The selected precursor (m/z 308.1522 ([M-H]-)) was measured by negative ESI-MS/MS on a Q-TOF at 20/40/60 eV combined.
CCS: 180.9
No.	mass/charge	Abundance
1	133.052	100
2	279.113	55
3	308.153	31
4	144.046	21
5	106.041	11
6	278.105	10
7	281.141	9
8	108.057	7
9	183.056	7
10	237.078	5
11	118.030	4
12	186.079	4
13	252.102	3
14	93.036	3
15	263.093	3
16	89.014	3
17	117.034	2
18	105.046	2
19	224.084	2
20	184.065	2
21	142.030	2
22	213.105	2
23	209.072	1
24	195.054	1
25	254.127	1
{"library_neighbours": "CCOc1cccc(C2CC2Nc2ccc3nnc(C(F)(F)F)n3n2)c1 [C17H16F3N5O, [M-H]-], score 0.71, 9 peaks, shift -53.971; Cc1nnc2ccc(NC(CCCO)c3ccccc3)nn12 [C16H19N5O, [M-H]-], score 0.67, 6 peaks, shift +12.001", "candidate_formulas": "C17H19N5O (+1.7 ppm), C9H23N7O3S (+3.8 ppm), C14H23N5OS (-9.2 ppm); 21 CHNOPSFCl formulas within 10 ppm", "formula": "C17H19N5O", "groups": "benzene ring", "smiles": "CCOc1ccc(C2CC2Nc2ccc3nnc(C)n3n2)cc1"}
